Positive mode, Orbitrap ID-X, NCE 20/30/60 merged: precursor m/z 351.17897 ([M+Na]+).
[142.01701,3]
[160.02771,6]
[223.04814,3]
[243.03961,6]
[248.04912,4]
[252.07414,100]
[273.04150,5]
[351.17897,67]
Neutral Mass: 328.1899
Formula: C18H24N4O2
Fragments: 223.04814 C11H8N2NaO2+
Smiles: C(=O)(Nc1c(C)n(C)n(-c2ccccc2)c1=O)N1CCC(C)CC1
